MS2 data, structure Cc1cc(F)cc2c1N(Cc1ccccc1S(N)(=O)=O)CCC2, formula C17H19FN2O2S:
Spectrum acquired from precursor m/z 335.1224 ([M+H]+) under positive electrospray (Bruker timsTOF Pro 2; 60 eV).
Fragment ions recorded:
mz	INTENSITY %	ion
135.049	5
136.061	4
144.082	3
148.057	8	C9H7FN+
149.065	16
150.072	22	C9H9FN+
164.088	100	C10H11FN+
